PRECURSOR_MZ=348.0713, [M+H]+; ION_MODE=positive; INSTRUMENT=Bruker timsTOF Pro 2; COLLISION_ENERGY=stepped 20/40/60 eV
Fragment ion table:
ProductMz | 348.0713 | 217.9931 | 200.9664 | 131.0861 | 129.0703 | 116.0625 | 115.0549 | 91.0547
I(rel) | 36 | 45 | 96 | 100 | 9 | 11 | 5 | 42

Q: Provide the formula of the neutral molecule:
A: C16H18BrN3O
Q: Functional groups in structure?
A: amide, benzene ring, pyrazole, aryl bromide
Q: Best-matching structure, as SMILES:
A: CCc1n[nH]c(C(=O)NC2CCc3ccccc3C2)c1Br
Q: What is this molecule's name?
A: 4-bromo-3-ethyl-N-(1,2,3,4-tetrahydronaphthalen-2-yl)-1H-pyrazole-5-carboxamide
